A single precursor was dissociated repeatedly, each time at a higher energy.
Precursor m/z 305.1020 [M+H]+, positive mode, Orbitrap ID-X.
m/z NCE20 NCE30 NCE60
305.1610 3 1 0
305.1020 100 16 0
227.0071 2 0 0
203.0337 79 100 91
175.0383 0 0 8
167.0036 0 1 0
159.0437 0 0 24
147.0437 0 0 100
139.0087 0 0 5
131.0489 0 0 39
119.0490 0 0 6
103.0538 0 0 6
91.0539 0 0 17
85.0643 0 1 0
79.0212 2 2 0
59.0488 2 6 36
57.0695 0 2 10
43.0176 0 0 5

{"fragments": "203.0337 C11H7O4+; 159.0437 C10H7O2+; 59.0488 C3H7O+; 57.0695 C4H9+", "formula": "C16H16O6", "np_class": "Shikimates and Phenylpropanoids / Coumarins / Furocoumarins", "smiles": "CC(C)(O)C(O)COc1c2ccoc2cc2oc(=O)ccc12", "name": "Oxypeucedanin"}
